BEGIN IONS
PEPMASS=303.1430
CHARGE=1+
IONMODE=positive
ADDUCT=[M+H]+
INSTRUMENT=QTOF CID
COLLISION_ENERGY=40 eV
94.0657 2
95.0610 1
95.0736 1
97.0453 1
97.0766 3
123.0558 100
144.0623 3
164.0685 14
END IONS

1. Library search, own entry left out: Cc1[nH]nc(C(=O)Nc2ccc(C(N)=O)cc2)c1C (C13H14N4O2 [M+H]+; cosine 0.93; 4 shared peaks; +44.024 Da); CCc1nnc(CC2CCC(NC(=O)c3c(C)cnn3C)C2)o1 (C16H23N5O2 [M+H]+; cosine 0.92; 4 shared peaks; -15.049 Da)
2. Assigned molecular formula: C13H17F3N4O
3. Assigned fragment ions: 164.0685 C7H9F3N+; 144.0623 C7H8F2N+; 123.0558 C6H7N2O+; 97.0766 C5H9N2+
4. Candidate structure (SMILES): Cc1cnn(C)c1C(=O)NCC12CNCC1(C(F)(F)F)C2
